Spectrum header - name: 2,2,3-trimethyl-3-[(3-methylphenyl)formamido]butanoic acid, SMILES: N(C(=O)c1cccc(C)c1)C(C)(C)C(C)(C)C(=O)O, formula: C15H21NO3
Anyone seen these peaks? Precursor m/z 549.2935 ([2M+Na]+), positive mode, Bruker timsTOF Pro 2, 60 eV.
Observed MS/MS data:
94.074|29, 136.075|47, 150.088|88, 158.058|999, 159.042|362, 198.089|70, 229.085|219, 286.141|514
Collision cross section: 232.0
